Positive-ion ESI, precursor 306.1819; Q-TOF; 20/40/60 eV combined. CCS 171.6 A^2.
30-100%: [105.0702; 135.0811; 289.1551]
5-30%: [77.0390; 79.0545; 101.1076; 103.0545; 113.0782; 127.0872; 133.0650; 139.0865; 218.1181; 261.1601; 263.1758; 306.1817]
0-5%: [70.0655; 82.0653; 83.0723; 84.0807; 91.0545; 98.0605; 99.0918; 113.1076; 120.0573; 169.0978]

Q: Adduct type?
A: [M+H]+
Q: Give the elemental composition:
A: C16H23N3O3
Q: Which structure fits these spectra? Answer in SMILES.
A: CCc1ccccc1OCC(=O)N1CCCN(C(N)=O)CC1
